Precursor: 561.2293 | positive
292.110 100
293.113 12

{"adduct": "[2M+Na]+", "neutral_mass": "269.1198", "formula": "C12H19N3O2S", "precursor_ion": "C24H38N6NaO4S2+", "instrument": "Bruker timsTOF Pro 2", "collision_energy": "40 eV", "ccs": "227.0"}
